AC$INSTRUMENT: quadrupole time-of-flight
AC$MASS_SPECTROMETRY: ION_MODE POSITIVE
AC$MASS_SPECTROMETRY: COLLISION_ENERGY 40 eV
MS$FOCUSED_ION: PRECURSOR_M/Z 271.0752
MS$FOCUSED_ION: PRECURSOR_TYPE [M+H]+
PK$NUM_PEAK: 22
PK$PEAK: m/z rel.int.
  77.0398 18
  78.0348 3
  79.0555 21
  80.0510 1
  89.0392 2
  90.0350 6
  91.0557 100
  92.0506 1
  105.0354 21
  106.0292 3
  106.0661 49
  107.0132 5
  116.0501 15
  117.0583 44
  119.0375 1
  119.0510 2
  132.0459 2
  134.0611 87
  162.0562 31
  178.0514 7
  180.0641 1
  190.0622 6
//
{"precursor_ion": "C11H15N2O4S+", "fragments": "134.0611 C8H8NO+, 117.0583 C8H7N+, 106.0661 C7H8N+", "diagnostic_ions": "77.0398 = phenyl", "formula": "C11H14N2O4S", "rdbe": "6", "smiles": "CN(C)S(=O)(=O)c1ccc(N2CCOC2=O)cc1"}
